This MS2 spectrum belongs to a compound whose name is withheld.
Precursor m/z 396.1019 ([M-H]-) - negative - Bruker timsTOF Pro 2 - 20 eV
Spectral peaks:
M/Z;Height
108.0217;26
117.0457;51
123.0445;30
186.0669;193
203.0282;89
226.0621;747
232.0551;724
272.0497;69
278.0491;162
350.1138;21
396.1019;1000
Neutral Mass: 397.1096
Precursor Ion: C20H18N3O4S-
Formula: C20H19N3O4S
Smiles: COc1ccc(OCC(=O)N2CSCC2C(=O)Nc2ccc(C#N)cc2)cc1
